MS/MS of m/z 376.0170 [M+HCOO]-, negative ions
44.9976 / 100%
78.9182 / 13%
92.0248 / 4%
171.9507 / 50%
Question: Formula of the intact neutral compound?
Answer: C12H10BrN7
Question: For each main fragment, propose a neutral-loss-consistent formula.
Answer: 92.0248 C4H2N3-; 78.9182 Br-
Question: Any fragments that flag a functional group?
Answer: 78.9182 = bromide
Question: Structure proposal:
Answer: Brc1cnc(NCc2cn(-c3ccncc3)nn2)nc1
Question: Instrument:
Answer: Orbitrap ID-X
Question: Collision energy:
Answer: NCE 60
